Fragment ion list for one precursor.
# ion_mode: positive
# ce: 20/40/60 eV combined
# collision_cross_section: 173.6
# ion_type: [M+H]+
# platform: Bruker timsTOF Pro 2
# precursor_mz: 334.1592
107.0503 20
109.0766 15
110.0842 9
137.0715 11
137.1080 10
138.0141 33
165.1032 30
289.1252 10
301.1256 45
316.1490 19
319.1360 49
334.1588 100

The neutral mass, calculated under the [M+H]+ assumption, is 334.1592 - 1.0073 = 333.1519 Da.
Q: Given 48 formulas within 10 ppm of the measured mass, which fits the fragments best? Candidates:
C9H25ClFN7OS +1.6 ppm, 73%
C8H25FN7O2PS +2.1 ppm, 85%
C17H23N3O2S +2.5 ppm, 92%
C12H24ClN7S +5.0 ppm, 70%
The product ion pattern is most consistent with C17H23N3O2S (mass error +2.5 ppm, RDBE 8).
Peak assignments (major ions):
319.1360 C16H21N3O2S+, loss of a methyl radical (CH3)
316.1490 C17H22N3OS+, loss of water (H2O)
301.1256 C16H19N3OS+, loss of CH5O
165.1032 C9H13N2O+, loss of C8H11NOS
109.0766 C6H9N2+, loss of C11H15NO2S
Substructures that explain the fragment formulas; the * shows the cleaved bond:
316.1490 *CCC(NCc1ccc(S(C)=O)cc1)C(*)c1nccn1CC
301.1256 *CC(NCc1ccc(S(C)=O)cc1)C(*)c1nccn1CC
165.1032 *C1CCOC1c1nccn1CC
109.0766 *C(*)c1nccn1CC
Formula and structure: C17H23N3O2S; c1cc(S(C)=O)ccc1CNC1CCOC1c1nccn1CC
